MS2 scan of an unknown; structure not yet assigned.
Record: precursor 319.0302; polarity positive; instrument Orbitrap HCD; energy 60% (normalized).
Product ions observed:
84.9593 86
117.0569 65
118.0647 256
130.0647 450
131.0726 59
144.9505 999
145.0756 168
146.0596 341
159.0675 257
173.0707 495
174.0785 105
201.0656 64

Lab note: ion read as [M+H]+, so M = 319.0302 - 1.0073 = 318.0229 Da.
Mass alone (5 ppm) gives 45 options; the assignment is C15H11ClN2O2S, error -0.2 ppm, RDBE 11.
Working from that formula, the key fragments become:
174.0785 C10H10N2O+, loss of C5H2ClOS
173.0707 C10H9N2O+, loss of C5H3ClOS
146.0596 C9H8NO+, loss of C6H4ClNOS
145.0756 C9H9N2+, loss of C6H3ClO2S
144.9505 C5H2ClOS+, loss of C10H10N2O
130.0647 C9H8N+, loss of C6H4ClNO2S
118.0647 C8H8N+, loss of C7H4ClNO2S
Substructure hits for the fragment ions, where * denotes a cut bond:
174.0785 *NCc1ccnc(-c2ccco2)c1
173.0707 *NCc1ccnc(-c2ccco2)c1
146.0596 *c1ccnc(-c2ccco2)c1
144.9505 *C(=O)c1ccc(Cl)s1
We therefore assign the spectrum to O=C(NCc1ccnc(-c2ccco2)c1)c1ccc(Cl)s1, a compound of formula C15H11ClN2O2S.
